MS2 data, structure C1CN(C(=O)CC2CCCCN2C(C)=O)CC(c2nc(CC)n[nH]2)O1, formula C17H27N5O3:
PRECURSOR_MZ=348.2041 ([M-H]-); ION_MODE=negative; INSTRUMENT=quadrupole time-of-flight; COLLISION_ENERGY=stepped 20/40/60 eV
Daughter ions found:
109.0645:5%[C7H9O-]  110.0722:7%[C5H8N3-]  122.0727:6%[C6H8N3-]  135.0682:5%[C6H7N4-]  136.0754:8%[C8H10NO-]  151.0992:13%[C7H11N4-]  181.1096:100%[C8H13N4O-]  348.2055:35%[C17H26N5O3-]
CCS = 183.5
